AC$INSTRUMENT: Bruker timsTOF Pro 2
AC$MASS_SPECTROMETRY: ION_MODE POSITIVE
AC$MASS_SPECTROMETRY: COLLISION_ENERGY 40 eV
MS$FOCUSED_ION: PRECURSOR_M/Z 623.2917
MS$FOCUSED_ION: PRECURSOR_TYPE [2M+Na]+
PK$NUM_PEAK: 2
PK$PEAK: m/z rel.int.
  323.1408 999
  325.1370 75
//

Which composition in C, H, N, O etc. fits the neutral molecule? C14H24N2O3S. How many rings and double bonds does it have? 4.
